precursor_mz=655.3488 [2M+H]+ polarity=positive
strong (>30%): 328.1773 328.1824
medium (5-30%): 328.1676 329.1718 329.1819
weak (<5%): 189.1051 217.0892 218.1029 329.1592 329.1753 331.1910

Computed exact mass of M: 327.1695
Formula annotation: C17H21N5O2
Which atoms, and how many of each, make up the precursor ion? C34H43N10O4+
Which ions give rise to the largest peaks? 328.1773 C17H22N5O2+
Please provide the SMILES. CCn1cnnc1C1CN(CCOc2cccc(C#N)c2)CCO1
Which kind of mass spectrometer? Bruker timsTOF Pro 2
Collision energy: 40 eV
CCS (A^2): 246.2
